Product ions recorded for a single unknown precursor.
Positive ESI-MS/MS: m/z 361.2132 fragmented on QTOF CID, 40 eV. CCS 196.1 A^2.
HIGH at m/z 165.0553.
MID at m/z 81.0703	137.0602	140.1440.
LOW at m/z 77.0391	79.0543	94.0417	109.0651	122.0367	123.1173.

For [M+H]+ the neutral molecule weighs 361.2132 - 1.0073 = 360.2059.
10 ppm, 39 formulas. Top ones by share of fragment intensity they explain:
C20H28N2O4 +2.8 ppm, 100%
C18H30F2N2OS +3.4 ppm, 93%
C14H29N6O3P +5.7 ppm, 100%
C13H25FN8O3 +7.1 ppm, 100%
C11H27F3N8S +7.7 ppm, 90%
Coverage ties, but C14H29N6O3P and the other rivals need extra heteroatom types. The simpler C20H28N2O4 is right (+2.8 ppm; RDBE 8).
Sub-formulas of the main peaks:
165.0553 C9H9O3+, loss of C11H20N2O
140.1440 C9H18N+, loss of C11H11NO4
137.0602 C8H9O2+, loss of C12H20N2O2
123.1173 C9H15+, loss of C11H14N2O4
81.0703 C6H9+, loss of C14H20N2O4
Final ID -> COc1ccc(C(=O)NCC(=O)N2CCCC2C2CCCC2)cc1OC | C20H28N2O4
WARNING: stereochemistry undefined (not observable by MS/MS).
